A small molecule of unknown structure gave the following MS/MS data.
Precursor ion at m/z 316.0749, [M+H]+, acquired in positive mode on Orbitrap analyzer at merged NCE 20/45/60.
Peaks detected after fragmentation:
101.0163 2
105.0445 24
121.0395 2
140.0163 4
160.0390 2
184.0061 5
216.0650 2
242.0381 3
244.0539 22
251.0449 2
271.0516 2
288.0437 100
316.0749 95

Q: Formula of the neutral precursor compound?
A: C15H13N3O3S
Q: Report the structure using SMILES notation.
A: CCOC(=O)c1sc2nc(-c3ccncc3)[nH]c(=O)c2c1C
Q: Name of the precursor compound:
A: ethyl 5-methyl-4-oxo-2-(4-pyridinyl)-3,4-dihydrothieno[2,3-d]pyrimidine-6-carboxylate
